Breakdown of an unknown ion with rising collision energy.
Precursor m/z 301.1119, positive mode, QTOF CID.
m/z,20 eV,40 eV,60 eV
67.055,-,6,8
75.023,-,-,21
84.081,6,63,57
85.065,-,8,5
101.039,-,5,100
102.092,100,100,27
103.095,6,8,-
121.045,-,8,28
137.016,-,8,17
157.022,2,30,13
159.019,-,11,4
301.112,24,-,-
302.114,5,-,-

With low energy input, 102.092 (C5H12NO+) is the prominent product ion; with high energy input, 101.039 (C8H5+) is.
1. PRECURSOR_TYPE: [M+H]+
2. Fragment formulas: 157.022 C8H7ClF+, 137.016 C8H6Cl+, 121.045 C8H6F+, 102.092 C5H12NO+, 101.039 C8H5+, 84.081 C5H10N+, 75.023 C6H3+
3. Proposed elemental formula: C14H18ClFN2O2
4. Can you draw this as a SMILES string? CC(NC(=O)N1CCCC1CO)c1c(F)cccc1Cl
